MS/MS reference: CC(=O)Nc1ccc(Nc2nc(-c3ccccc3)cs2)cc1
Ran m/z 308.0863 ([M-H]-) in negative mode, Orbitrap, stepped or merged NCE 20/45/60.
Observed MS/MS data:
strong (>30%): 174.067 308.086 [C17H14N3OS-]
medium (5-30%): 131.048 174.026 [C9H6N2S-]
weak (<5%): 57.975 80.980 134.061 [C8H8NO-] 265.068
